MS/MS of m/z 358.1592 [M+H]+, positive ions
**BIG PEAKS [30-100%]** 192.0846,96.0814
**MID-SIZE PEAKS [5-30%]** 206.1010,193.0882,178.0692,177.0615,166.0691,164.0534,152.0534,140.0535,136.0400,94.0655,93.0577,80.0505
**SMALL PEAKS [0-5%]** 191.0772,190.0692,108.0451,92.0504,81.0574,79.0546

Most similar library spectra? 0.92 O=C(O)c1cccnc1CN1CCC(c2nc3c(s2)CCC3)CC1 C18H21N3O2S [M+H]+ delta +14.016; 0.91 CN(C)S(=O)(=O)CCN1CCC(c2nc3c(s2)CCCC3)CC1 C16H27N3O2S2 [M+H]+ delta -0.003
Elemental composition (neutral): C19H23N3O2S
Precursor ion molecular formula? C19H24N3O2S+
Which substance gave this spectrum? 2-{[4-(4,5,6,7-tetrahydro-1,3-benzothiazol-2-yl)piperidin-1-yl]methyl}pyridine-3-carboxylic acid
Write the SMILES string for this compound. c1(C2CCN(Cc3ncccc3C(=O)O)CC2)nc2c(s1)CCCC2
Which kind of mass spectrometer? Bruker timsTOF Pro 2
CE: 60 eV
Collision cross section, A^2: 183.3
